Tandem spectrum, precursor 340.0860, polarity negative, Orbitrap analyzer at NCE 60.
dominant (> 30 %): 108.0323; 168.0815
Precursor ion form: [M+Cl]-
Formula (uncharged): C18H15N3O2
Any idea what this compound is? 2-cyclopropyl-N'-(3-furylmethylene)quinoline-4-carbohydrazide
Deduced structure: O=C(NN=Cc1ccoc1)c1cc(C2CC2)nc2ccccc12
